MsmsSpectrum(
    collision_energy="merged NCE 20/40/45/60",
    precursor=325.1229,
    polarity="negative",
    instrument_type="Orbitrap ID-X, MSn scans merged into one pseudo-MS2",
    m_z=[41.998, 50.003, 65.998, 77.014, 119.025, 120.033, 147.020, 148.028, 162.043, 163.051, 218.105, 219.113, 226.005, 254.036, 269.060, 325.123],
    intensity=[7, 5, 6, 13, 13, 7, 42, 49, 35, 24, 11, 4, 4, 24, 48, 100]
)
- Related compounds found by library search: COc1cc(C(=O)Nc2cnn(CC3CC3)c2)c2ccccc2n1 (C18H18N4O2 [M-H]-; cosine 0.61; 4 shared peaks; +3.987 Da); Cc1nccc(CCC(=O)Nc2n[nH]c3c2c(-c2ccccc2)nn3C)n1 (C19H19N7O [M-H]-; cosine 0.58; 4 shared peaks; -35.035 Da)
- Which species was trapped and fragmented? [M-H]-
- What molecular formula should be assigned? C15H22N2O4S
- Fragment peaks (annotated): 269.060 C11H13N2O4S-, 254.036 C10H10N2O4S-, 218.105 C12H14N2O2-, 163.051 C8H7N2O2-, 162.043 C8H6N2O2-
- SMILES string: CC(C)S(=O)(=O)Nc1ccc2c(c1)OCC(C)(C)C(=O)N2C
